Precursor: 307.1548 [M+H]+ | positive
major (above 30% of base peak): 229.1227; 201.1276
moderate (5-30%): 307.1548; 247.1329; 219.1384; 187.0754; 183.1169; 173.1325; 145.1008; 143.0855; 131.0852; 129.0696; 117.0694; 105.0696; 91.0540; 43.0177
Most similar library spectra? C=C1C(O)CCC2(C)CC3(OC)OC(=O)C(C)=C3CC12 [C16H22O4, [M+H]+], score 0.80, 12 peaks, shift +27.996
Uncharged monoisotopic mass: 306.1467
From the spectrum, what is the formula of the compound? C17H22O5
Ion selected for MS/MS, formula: C17H23O5+
Into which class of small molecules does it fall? Prenol lipids / Terpene lactones
Natural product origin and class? Terpenoids; Sesquiterpenoids; Eudesmane sesquiterpenoids
Structural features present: ester, lactone, alcohol
Predicted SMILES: C=C1CCC(OC(C)=O)C2(C)CC3(O)OC(=O)C(C)=C3CC12
Name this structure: (9a-hydroxy-3,8a-dimethyl-5-methylidene-2-oxo-4,4a,6,7,8,9-hexahydrobenzo[f][1]benzofuran-8-yl) acetate
Known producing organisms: Smyrnium olusatrum, Smyrnium perfoliatum
MS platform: Orbitrap ID-X
Collision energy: merged NCE 20/30/60
